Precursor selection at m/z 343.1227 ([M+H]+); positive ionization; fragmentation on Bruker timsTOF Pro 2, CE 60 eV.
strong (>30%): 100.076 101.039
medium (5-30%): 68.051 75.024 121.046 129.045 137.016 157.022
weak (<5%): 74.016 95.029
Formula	C16H20ClFN2O3
Smiles	C1(C(=O)NC(C)c2ccc(F)cc2Cl)CC(OC)CN1C(C)=O
